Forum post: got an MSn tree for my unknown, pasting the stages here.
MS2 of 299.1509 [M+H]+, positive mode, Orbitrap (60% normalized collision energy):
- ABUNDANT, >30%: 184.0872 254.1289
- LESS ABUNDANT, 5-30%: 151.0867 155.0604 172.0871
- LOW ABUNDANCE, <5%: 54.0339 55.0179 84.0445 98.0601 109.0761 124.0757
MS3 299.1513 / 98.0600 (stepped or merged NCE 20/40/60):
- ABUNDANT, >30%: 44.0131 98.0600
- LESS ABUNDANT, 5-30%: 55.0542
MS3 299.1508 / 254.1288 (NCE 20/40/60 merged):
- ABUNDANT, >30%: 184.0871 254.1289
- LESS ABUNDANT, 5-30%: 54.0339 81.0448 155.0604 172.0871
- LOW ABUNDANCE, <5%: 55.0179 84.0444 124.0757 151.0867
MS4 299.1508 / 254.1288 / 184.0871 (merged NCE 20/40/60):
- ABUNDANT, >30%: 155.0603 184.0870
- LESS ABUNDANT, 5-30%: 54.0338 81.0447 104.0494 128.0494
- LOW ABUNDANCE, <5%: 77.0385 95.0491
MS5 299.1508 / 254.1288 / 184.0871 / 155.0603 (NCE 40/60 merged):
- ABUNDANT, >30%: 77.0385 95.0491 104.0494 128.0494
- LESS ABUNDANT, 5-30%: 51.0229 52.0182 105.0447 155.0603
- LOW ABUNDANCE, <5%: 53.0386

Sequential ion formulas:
C16H19N4O2+, minus C11H11N3O gives C5H8NO+
C16H19N4O2+, minus CH3NO gives C15H16N3O+, minus C4H6O gives C11H10N3+, minus CH3N gives C10H7N2+
Which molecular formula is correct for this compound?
C16H18N4O2
Inferred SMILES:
NC(=O)C1(O)CCN(c2ccnc(-c3ccccc3)n2)CC1
